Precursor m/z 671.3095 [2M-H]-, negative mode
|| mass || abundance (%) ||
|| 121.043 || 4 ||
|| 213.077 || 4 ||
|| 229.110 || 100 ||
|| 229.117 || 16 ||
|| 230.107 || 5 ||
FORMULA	C19H20N4O2
PRECURSOR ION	C38H39N8O4-
NAME	6-ethyl-2-(6-{[(4-hydroxyphenyl)methyl](methyl)amino}pyridin-3-yl)-3,4-dihydropyrimidin-4-one
SMILES	CCc1cc(=O)[nH]c(-c2ccc(N(C)Cc3ccc(O)cc3)nc2)n1
INSTRUMENT	Bruker timsTOF Pro 2
COLLISION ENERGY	60 eV
CCS	243.6
